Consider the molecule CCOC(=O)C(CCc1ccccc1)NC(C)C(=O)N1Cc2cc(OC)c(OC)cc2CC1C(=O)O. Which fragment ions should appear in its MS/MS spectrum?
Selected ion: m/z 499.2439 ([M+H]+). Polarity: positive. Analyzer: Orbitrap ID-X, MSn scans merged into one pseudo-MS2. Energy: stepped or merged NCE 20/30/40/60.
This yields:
below 5%:
45.033 [C2H5O+] / 192.102 [C11H14NO2+] / 236.092 [C12H14NO4+] / 238.108 [C12H16NO4+]
5-30%:
44.050 [C2H6N+] / 56.049 [C3H6N+] / 65.039 [C5H5+] / 73.065 [C4H9O+] / 102.055 [C4H8NO2+] / 115.054 [C9H7+]
above 30% of base peak:
91.054 [C7H7+] / 117.070 [C9H9+] / 130.086 [C6H12NO2+] / 134.096 [C9H12N+] / 160.112 [C11H14N+] / 234.149 [C14H20NO2+]
